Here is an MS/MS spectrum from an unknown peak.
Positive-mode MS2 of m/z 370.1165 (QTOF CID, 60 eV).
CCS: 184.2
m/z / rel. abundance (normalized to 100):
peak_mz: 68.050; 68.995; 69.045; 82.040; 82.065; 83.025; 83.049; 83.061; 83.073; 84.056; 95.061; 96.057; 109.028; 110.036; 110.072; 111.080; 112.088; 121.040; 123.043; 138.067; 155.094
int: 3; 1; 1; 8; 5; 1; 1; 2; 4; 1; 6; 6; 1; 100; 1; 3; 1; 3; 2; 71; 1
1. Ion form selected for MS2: [M+H]+
2. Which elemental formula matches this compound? C12H18F3N5O3S
3. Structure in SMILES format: CCn1cc(NC(=O)NC2CCN(S(=O)(=O)C(F)(F)F)CC2)cn1
